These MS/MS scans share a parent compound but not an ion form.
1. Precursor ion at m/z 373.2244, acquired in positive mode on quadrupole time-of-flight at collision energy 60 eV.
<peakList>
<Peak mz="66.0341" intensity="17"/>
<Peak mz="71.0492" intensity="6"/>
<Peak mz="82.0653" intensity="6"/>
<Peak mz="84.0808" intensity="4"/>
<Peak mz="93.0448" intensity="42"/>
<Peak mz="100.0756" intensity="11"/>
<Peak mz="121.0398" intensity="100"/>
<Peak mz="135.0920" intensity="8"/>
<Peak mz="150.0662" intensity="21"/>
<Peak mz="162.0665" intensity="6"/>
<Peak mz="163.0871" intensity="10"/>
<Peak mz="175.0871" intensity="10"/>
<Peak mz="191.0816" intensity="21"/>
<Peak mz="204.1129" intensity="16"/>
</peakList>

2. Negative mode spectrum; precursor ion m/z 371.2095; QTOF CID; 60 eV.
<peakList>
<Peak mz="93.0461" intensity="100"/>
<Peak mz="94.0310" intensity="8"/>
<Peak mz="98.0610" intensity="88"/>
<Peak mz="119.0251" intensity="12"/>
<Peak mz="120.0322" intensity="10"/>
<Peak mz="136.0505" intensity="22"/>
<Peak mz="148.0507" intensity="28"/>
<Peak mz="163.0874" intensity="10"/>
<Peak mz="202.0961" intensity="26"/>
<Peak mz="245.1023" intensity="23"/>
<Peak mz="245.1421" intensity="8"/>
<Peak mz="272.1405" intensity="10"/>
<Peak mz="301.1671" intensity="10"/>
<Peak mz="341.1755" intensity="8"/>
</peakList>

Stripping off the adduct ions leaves 372.2171 from 373.2244 as [M+H]+, 372.2168 from 371.2095 as [M-H]-.
formula: C20H28N4O3
fragments: from the [M-H]- precursor, 245.1023 C12H13N4O2-, 148.0507 C7H6N3O-, 136.0505 C6H6N3O-, 98.0610 C5H8NO-, 93.0461 C5H5N2-
smiles: O=C(Nc1cc(C(=O)N2CCC(N3CCCCC3=O)CC2)ccn1)C(C)C
